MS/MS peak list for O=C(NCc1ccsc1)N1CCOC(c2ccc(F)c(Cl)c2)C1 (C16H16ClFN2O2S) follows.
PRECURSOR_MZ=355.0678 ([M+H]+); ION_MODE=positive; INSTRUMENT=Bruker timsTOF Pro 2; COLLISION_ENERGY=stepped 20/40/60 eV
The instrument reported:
30-100%: 97.0113, 216.0591
5-30%: 137.0642, 143.0067, 148.0566, 163.0797, 171.0251, 172.0312, 198.0485, 242.0383, 355.0678
Collision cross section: 182.5
